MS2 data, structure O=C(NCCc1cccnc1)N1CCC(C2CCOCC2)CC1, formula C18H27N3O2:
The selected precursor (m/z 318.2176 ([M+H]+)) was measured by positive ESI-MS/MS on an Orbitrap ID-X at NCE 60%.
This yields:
#,mass/charge,Int.,label
1,44.0493,0.03,C2H6N+
2,55.0540,0.03,C4H7+
3,56.0493,0.05,C3H6N+
4,67.0540,0.05,C5H7+
5,79.0540,0.03,C6H7+
6,81.0696,0.05,C6H9+
7,84.0805,0.07,C5H10N+
8,93.0571,0.26,C6H7N+
9,96.0441,0.03,C5H6NO+
10,106.0649,1.00,C7H8N+
11,149.0709,0.57,C8H9N2O+
12,170.1541,0.26,C10H20NO+
